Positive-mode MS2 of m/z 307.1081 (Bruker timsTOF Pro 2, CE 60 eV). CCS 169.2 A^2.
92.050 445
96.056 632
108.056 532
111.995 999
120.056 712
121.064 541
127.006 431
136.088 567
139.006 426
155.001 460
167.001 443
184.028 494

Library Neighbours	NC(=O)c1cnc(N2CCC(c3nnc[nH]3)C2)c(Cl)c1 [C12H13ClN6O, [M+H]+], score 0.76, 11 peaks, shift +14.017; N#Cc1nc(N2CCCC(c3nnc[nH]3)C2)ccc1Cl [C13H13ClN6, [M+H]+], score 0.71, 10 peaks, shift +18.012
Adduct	[M+H]+
Neutral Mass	306.0996
Formula	C13H15ClN6O
Fragments	120.056 C6H6N3+; 111.995 C5H3ClN+; 96.056 C4H6N3+
Smiles	NC(=O)c1cnc(N2CCCC(c3nnc[nH]3)C2)c(Cl)c1
